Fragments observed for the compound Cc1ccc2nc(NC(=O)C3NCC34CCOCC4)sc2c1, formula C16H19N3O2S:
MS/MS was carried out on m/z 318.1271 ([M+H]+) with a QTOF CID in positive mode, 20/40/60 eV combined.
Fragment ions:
79.0538 3 C6H7+
82.0648 3 C5H8N+
123.0267 5
125.0596 4 C7H9O2+
126.0915 4 C7H12NO+
149.0292 3 C8H7NS+
150.0352 21
164.0178 5
165.0486 51 C8H9N2S+
175.0327 10 C9H7N2S+
177.0487 100 C9H9N2S+
179.0444 6
191.0276 18 C9H7N2OS+
192.0593 3 C9H10N3S+
203.0275 5 C10H7N2OS+
220.0547 6 C10H10N3OS+
273.1062 5 C15H17N2OS+
289.1012 4 C15H17N2O2S+
290.1325 3 C15H20N3OS+
318.1278 51 C16H20N3O2S+
Ion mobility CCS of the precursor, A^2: 179.4
